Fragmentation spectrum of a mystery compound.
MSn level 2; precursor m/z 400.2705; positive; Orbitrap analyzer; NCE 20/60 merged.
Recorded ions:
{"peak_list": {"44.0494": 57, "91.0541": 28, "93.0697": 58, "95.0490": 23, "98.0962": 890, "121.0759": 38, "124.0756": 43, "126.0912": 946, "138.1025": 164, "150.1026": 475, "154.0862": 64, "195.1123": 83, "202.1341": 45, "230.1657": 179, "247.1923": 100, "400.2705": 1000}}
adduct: [M+H]+
formula: C22H33N5O2
smiles: CCc1nc(C)cc(N2CCC3(NC(=O)CN4CCCCCC4=O)CCCC23)n1
name: N-[1-(2-ethyl-6-methylpyrimidin-4-yl)-octahydrocyclopenta[b]pyrrol-3a-yl]-2-(2-oxoazepan-1-yl)acetamide
